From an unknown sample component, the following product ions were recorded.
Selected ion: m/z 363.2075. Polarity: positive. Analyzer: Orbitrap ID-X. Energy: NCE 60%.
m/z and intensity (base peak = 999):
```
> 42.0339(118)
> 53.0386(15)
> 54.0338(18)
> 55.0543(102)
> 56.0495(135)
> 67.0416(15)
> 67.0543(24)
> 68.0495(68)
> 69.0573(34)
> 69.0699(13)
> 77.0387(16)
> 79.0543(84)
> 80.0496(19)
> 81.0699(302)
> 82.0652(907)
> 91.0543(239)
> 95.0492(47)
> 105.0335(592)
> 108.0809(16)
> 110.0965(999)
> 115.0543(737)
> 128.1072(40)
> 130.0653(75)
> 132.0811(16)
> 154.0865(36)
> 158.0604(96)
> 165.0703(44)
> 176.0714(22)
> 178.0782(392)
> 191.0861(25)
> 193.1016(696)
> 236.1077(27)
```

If [M+H]+ is correct, the neutral compound is 363.2075 - 1.0073 = 362.2002 Da.
There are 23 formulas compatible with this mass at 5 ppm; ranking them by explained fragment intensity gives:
C23H26N2O2 +2.2 ppm, 100%
C16H26N8S +0.3 ppm, 86%
C14H28FN6O2P +1.9 ppm, 85%
m/z 158.0604 cannot arise from C16H26N8S, but from C23H26N2O2 it is readily C10H8NO+.
best_formula=C23H26N2O2 ppm_error=+2.2 rdbe=12
Can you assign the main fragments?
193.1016 C15H13+, loss of C8H14N2O2
178.0782 C14H10+, loss of C9H17N2O2
115.0543 C9H7+, loss of C14H20N2O2
110.0965 C7H12N+, loss of C16H15NO2
91.0543 C7H7+, loss of C16H20N2O2; benzyl/tropylium
82.0652 C5H8N+, loss of C18H19NO2
81.0699 C6H9+, loss of C17H18N2O2
Result: Solifenacin | C23H26N2O2 | O=C(OC1CN2CCC1CC2)N1CCc2ccccc2C1c1ccccc1
Chemical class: 1-phenyltetrahydroisoquinolines
